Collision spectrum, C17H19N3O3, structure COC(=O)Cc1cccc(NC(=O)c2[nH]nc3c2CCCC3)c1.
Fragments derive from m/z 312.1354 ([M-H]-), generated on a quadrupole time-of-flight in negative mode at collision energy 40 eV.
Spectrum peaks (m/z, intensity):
93.0469 11 C5H5N2-
105.0584 10 C7H7N-
117.0455 3 C7H5N2-
119.0617 32 C7H7N2-
121.0775 87 C7H9N2-
158.0247 100 C9H4NO2-
164.0702 5 C9H10NO2-
190.0512 16 C10H8NO3-
237.1036 9 C15H13N2O-
280.1091 6 C16H14N3O2-
312.1364 3 C17H18N3O3-
Ion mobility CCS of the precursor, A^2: 184.9
